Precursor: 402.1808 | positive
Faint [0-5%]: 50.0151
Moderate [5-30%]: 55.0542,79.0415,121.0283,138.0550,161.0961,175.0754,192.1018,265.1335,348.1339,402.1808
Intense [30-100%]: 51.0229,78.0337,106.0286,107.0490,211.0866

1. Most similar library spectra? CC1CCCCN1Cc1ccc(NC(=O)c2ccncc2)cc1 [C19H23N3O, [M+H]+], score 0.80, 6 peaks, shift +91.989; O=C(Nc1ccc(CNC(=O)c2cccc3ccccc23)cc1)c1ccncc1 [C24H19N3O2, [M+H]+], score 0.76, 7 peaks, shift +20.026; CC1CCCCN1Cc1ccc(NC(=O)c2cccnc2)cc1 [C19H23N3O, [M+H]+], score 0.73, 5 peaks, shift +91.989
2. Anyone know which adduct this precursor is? [M+H]+
3. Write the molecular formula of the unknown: C24H23N3O3
4. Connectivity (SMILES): O=C(Nc1ccc(CNC(=O)c2ccccc2OCC2CC2)cc1)c1ccncc1
5. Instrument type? Orbitrap ID-X, MSn scans merged into one pseudo-MS2
6. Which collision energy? stepped or merged NCE 15/20/40/60
